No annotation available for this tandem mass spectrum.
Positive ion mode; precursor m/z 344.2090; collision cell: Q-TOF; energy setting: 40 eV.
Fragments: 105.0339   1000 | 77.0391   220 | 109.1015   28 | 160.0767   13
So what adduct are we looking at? [M+H]+. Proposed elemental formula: C18H25N5O2. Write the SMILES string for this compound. CC1CCC(O)(Cn2nnc(CN(C)C(=O)c3ccccc3)n2)CC1.
